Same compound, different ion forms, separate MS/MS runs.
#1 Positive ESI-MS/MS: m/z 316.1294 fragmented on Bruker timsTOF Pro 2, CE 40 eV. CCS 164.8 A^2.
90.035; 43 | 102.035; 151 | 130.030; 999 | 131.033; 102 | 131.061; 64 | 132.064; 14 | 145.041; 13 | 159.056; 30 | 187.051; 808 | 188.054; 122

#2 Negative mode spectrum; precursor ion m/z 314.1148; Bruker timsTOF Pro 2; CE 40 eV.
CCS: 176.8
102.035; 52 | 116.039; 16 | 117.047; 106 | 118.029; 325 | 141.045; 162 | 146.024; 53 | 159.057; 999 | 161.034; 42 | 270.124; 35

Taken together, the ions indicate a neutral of 315.1221 from 316.1294 as [M+H]+; 315.1221 from 314.1148 as [M-H]-.
1. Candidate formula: C16H17N3O4
2. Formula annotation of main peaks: from the [M-H]- precursor, 159.057 C9H7N2O-, 141.045 C9H5N2-, 118.029 C7H4NO-, 117.047 C7H5N2-, 102.035 C7H4N-
3. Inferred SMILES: Cc1noc(-c2ccccc2C(=O)N2CCCC(C(=O)O)C2)n1
4. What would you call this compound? 1-[2-(3-methyl-1,2,4-oxadiazol-5-yl)benzoyl]piperidine-3-carboxylic acid
